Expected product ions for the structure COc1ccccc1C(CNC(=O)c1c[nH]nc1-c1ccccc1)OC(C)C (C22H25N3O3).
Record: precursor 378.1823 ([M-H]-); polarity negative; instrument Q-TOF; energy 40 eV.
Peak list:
378.184=29 "C22H24N3O3-"; 318.125=6 "C19H16N3O2-"; 304.109=4 "C18H14N3O2-"; 198.067=29 "C11H8N3O-"; 182.072=6 "C11H8N3-"; 171.068=9; 170.048=43 "C10H6N2O-"; 168.057=5 "C10H6N3-"; 143.061=100 "C9H7N2-"; 142.054=25 "C9H6N2-"; 133.053=5; 114.047=11 "C9H6-"
CCS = 194.5
